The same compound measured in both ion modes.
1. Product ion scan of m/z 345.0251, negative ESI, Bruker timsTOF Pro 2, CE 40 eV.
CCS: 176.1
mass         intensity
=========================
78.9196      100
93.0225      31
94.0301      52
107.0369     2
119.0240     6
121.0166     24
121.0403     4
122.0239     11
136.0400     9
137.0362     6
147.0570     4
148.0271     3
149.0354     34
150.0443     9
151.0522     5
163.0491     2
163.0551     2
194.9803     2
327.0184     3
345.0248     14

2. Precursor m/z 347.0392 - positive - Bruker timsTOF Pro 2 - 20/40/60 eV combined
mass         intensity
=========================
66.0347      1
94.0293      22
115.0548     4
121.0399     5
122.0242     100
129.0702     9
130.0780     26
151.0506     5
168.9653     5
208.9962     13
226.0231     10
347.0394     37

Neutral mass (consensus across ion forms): 346.0324 from 345.0251 as [M-H]-; 346.0319 from 347.0392 as [M+H]+
{"formula": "C16H15BrN2O2", "fragments": "from the [M-H]- precursor, 149.0354 C7H5N2O2-; 121.0166 C6H3NO2-; 94.0301 C5H4NO-; 93.0225 C5H3NO-; 78.9196 Br-", "smiles": "O=C(c1cccnc1O)N1CC(Cc2ccc(Br)cc2)C1"}
